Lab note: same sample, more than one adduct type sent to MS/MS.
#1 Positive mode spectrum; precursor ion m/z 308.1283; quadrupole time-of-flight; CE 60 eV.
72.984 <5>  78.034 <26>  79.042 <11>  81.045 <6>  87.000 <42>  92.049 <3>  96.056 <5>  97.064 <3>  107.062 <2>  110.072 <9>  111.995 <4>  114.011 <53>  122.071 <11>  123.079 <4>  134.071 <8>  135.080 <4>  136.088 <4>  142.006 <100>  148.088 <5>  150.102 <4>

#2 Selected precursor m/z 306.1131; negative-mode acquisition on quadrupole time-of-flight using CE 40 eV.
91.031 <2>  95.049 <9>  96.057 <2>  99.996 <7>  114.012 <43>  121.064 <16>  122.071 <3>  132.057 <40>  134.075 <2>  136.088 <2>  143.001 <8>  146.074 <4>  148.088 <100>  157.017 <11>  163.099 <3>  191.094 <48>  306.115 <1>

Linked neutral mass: 307.1210 from 308.1283 as [M+H]+, 307.1204 from 306.1131 as [M-H]-
Deduce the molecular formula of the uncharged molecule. C14H18ClN5O. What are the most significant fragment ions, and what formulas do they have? from the [M+H]+ precursor, 142.006 C6H5ClNO+, 122.071 C6H8N3+, 114.011 C5H5ClN+, 79.042 C5H5N+, 78.034 C5H4N+. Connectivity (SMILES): Cc1nc(C2CCCCN2C(=O)c2cc(Cl)cn2C)n[nH]1. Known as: 1-(4-chloro-1-methyl-1H-pyrrole-2-carbonyl)-2-(5-methyl-1H-1,2,4-triazol-3-yl)piperidine.
